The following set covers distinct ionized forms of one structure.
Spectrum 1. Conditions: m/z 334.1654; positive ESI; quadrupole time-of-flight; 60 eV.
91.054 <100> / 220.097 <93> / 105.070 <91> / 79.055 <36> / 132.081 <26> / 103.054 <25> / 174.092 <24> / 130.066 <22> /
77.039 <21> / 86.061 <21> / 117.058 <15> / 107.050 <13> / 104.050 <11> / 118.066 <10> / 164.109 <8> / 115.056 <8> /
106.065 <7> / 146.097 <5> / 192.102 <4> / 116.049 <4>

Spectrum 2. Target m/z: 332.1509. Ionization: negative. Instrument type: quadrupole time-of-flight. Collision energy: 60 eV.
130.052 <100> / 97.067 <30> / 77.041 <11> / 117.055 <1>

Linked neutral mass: 333.1581 from 334.1654 as [M+H]+; 333.1582 from 332.1509 as [M-H]-
Formula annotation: C18H23NO5. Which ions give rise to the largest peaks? from the [M-H]- precursor, 130.052 C5H8NO3-, 97.067 C6H9O-, 77.041 C6H5-. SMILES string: O=C(O)C1CN(C(=O)C(OC2CCCC2)c2ccccc2)CCO1.
